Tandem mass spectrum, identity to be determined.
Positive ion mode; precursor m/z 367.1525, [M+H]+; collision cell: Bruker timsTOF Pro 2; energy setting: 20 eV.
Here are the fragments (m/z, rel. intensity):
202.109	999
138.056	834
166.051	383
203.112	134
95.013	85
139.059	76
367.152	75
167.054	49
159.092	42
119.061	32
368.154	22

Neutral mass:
366.1440
Write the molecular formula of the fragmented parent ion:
C18H19N6O3+
Label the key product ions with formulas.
202.109 C10H12N5+; 166.051 C8H8NO3+; 138.056 C7H8NO2+; 95.013 C5H3O2+
m/z 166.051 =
C8H8NO3+
Which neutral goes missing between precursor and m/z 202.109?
C8H7NO3
Which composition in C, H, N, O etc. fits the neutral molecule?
C18H18N6O3
Count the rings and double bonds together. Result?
13
Annotated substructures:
amide; benzene ring; furan
Structure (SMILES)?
CC(NC(=O)c1ccco1)C(=O)Nc1cccc(-c2nnnn2C2CC2)c1
